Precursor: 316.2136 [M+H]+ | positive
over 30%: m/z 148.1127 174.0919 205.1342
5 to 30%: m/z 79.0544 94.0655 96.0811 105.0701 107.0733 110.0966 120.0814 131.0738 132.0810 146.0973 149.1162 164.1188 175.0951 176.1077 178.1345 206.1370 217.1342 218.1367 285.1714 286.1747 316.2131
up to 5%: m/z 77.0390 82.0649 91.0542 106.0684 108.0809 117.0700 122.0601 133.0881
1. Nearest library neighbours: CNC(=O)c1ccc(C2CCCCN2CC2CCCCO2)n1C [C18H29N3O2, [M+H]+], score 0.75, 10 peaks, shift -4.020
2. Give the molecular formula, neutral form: C17H25N5O
3. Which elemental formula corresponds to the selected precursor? C17H26N5O+
4. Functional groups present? amide, tertiary amine, piperidine, pyrazole
5. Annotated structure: CNC(=O)c1ccc(C2CCCCN2CCn2cccn2)n1C
6. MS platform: Bruker timsTOF Pro 2
7. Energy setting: stepped 20/40/60 eV
8. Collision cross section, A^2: 174.8
